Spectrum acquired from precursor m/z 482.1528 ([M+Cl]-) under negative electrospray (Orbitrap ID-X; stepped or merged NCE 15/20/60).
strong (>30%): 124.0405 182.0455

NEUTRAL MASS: 447.1828
CANDIDATE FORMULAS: C28H27F2NS (+0.4 ppm), C19H31Cl2F4N3 (+0.6 ppm), C22H29N3O5S (+1.4 ppm); 83 CHNOPSFCl formulas within 5 ppm
FORMULA: C22H29N3O5S
PRECURSOR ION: C22H29ClN3O5S-
GROUPS: amide, methoxy, tertiary amine, sulfonamide, benzene ring, piperazine
SMILES: COc1cccc(OC)c1C(=O)NCCS(=O)(=O)N1CCN(Cc2ccccc2)CC1
